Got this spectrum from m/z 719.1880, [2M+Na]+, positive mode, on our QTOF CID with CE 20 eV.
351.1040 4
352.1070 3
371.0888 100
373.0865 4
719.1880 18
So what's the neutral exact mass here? 348.0989. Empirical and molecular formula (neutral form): C16H17ClN4O3.
